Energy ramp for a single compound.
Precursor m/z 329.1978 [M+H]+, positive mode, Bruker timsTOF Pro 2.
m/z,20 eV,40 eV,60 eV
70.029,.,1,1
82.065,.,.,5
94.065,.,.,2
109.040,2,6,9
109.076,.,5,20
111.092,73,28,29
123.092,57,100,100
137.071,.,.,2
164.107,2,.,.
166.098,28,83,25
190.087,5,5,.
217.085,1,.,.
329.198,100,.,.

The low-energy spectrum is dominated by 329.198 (C18H25N4O2+), the high-energy spectrum by 123.092 (C7H11N2+).
Q: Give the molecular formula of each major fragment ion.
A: 166.098 C8H12N3O+, 123.092 C7H11N2+, 111.092 C6H11N2+, 109.076 C6H9N2+
Q: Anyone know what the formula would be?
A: C18H24N4O2
Q: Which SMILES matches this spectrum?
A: Cc1nn(C)c(C)c1CNC(=O)N1CCOC(c2ccccc2)C1
